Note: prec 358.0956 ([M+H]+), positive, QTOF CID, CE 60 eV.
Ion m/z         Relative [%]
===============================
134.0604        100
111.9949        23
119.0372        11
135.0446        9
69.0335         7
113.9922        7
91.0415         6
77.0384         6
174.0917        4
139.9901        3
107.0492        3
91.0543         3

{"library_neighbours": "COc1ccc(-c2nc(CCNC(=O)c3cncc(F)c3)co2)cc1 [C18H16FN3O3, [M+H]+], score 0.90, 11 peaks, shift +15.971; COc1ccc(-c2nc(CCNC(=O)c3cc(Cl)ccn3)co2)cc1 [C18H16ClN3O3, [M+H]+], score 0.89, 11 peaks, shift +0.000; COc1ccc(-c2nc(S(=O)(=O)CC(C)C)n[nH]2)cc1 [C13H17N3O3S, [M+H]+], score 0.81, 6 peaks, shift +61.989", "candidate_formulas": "C18H16ClN3O3 (+0.9 ppm), C17H21Cl2NO3 (-4.3 ppm), C10H13FN9O3P (+5.7 ppm), C11H21ClFN5OS2 (+6.5 ppm); 103 CHNOPSFCl formulas within 10 ppm", "formula": "C18H16ClN3O3", "fragments": "134.0604 C8H8NO+, 111.9949 C5H3ClN+, 77.0384 C6H5+", "smiles": "COc1ccc(-c2nc(CCNC(=O)c3ccc(Cl)cn3)co2)cc1"}
